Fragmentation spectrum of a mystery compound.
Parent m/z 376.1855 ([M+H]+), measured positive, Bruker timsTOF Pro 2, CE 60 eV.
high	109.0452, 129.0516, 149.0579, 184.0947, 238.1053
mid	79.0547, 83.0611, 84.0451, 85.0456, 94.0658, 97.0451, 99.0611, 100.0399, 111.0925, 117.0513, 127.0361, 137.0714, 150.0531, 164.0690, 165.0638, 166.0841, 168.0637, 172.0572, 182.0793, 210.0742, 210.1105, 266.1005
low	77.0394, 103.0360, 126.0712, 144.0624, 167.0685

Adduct [M+H]+ -> M = 376.1855 - 1.0073 = 375.1782 Da
Formula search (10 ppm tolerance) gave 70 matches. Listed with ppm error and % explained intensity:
C12H22FN9O4 +0.9 ppm, 100%
C18H28F2NO3P +2.0 ppm, 93%
C17H27F2N3O2S -2.6 ppm, 99%
C17H24F3N3O3 +3.3 ppm, 100%
C13H23F2N9S +4.5 ppm, 93%
Same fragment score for C17H24F3N3O3 and C12H22FN9O4; reported formula C17H24F3N3O3 (error +3.3 ppm, RDBE 6).
Fragment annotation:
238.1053 C10H15F3NO2+, loss of C7H10N2O
184.0947 C7H13F3NO+, loss of C10H12N2O2
150.0531 C6H7F3N+, loss of C11H18N2O3
149.0579 C7H8F3+, loss of C10H17N3O3
129.0516 C7H7F2+, loss of C10H18FN3O3
Substructure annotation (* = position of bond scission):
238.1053 *CCC(=O)N1CCC(C(O)C(F)(F)F)CC1
184.0947 *N1CCC(C(O)C(F)(F)F)CC1
Compound: O=C(CCc1nc(C2CCCC2)no1)N1CCC(C(O)C(F)(F)F)CC1; Formula: C17H24F3N3O3
